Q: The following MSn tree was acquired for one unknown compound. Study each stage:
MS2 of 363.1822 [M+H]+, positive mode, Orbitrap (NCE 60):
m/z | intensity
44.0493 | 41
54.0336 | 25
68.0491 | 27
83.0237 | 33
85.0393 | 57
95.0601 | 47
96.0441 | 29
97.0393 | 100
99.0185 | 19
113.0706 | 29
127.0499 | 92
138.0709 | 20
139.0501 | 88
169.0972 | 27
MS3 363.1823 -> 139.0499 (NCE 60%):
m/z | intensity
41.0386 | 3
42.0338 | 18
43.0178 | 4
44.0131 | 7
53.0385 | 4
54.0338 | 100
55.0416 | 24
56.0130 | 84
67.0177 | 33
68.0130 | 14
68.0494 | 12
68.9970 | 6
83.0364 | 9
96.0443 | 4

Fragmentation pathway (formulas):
C18H24FN4O3+ -(C12H17FN2O)-> C6H7N2O2+
Q: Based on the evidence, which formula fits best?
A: C18H23FN4O3
Q: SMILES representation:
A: c1c(NC(=O)N2CCC3(C2)NC(=O)N(C(C)C)C3=O)ccc(CC)c1F
